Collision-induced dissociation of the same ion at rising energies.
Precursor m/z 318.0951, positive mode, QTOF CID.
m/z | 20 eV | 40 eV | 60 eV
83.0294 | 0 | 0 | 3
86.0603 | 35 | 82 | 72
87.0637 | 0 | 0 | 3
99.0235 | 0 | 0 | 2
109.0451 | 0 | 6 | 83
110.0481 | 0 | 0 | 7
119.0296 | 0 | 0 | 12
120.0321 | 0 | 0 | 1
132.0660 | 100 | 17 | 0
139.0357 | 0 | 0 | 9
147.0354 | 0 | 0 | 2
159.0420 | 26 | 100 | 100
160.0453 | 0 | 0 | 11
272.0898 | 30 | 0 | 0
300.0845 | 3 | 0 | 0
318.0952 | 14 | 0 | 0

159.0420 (C8H6F3+) becomes the base peak at high energy, while 132.0660 (C5H10NO3+) holds that role at low energy.
Question: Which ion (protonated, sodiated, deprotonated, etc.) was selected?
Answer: [M+H]+
Question: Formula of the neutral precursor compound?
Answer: C14H14F3NO4
Question: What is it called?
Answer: 4-{2-[4-(trifluoromethyl)phenyl]acetyl}morpholine-3-carboxylic acid
Question: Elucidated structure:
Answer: O=C(O)C1COCCN1C(=O)Cc1ccc(C(F)(F)F)cc1
